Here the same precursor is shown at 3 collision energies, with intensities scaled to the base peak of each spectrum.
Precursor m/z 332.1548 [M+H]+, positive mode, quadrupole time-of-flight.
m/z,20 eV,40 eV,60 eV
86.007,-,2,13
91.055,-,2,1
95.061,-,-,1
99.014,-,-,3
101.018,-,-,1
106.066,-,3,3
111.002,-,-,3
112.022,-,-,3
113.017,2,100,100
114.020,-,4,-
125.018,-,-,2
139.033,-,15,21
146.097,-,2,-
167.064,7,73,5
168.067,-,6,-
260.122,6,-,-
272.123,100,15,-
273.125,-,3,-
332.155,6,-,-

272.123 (C15H18N3S+) dominates at low energy and 113.017 (C4H5N2S+) at high energy.
FORMULA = C16H21N5OS
SMILES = NC(=O)NCc1ccc(NC2CCN(c3nccs3)CC2)cc1
